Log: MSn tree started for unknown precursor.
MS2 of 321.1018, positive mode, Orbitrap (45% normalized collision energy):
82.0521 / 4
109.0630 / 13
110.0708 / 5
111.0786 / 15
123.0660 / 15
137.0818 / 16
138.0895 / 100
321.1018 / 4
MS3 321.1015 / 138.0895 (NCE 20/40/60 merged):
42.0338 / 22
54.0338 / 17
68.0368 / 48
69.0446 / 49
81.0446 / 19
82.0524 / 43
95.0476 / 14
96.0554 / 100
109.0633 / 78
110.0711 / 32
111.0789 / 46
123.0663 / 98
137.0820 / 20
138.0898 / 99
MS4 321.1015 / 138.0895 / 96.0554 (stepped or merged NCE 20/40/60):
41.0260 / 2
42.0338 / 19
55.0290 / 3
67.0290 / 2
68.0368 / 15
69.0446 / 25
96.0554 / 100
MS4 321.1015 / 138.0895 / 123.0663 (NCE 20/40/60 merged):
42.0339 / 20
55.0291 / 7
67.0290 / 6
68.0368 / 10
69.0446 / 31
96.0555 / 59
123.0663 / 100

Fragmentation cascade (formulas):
C14H17N4O3S+, minus C8H7O3S gives C6H10N4+, minus C2H4N gives C4H6N3+
C14H17N4O3S+, minus C8H7O3S gives C6H10N4+, minus CH3 gives C5H7N4+
Adduct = [M+H]+
Formula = C14H16N4O3S
Smiles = CN(C)c1ncc(NS(=O)(=O)c2ccc3c(c2)CCO3)cn1
